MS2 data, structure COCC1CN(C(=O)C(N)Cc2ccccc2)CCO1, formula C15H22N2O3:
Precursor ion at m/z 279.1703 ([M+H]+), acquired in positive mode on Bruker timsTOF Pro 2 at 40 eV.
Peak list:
above 30% of base peak: 120.0815 [C8H10N+] | 5-30%: 100.0764 [C5H10NO+] / 103.0548 [C8H7+] / 132.1030 [C6H14NO2+] | below 5%: 74.0607 [C3H8NO+] / 77.0391 [C6H5+] / 91.0546 [C7H7+] / 93.0704 [C7H9+]
